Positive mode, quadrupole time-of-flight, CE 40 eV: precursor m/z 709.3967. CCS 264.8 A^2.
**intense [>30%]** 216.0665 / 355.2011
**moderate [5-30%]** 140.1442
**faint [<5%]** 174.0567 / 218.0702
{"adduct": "[2M+H]+", "formula": "C21H26N2O3", "groups": "amide; imide; benzene ring; piperidine", "smiles": "Cc1ccc2c(c1)C(=O)N(CCC(=O)N1CCCC3CCCCC31)C2=O"}
